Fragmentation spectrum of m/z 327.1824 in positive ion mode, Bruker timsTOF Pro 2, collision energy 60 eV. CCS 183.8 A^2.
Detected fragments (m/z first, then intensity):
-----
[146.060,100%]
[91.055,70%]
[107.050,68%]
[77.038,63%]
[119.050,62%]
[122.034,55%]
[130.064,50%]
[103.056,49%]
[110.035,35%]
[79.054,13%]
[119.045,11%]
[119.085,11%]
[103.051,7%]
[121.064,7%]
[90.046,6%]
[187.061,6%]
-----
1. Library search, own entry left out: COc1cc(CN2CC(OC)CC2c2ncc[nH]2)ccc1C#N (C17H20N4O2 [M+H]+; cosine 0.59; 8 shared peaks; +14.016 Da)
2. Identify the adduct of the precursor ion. [M+H]+
3. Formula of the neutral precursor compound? C18H22N4O2
4. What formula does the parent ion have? C18H23N4O2+
5. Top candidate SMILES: CC1COc2ccccc2CN1C(=O)Nc1cnn(C2CCC2)c1
